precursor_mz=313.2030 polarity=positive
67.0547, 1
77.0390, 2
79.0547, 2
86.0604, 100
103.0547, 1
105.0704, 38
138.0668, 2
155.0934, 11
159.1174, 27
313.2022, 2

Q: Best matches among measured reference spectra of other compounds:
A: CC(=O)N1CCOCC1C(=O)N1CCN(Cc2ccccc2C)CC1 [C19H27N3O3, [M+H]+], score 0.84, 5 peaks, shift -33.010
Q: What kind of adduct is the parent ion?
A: [M+H]+
Q: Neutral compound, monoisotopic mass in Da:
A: 312.1950
Q: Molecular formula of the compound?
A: C18H24N4O
Q: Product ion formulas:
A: 159.1174 C12H15+, 155.0934 C6H11N4O+, 105.0704 C8H9+, 86.0604 C4H8NO+
Q: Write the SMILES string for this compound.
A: Cc1cccc(C2(NC(=O)CCCn3cncn3)CCCC2)c1
Q: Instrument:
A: Bruker timsTOF Pro 2
Q: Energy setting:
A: 20/40/60 eV combined
Q: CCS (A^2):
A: 170.3
